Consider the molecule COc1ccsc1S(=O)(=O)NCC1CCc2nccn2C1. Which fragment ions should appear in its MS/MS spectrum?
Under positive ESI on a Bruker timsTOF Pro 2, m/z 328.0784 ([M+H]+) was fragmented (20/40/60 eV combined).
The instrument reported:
Peak m/z | abundance
328.0791 | 999
214.0648 | 31
176.9680 | 57
150.1031 | 148
135.0920 | 35
133.0765 | 20
129.0009 | 23
121.0765 | 412
119.0611 | 25
107.0608 | 44
101.0059 | 21
96.0682 | 79
95.0607 | 215
85.0112 | 26
82.0529 | 64
81.0452 | 42
CCS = 169.9
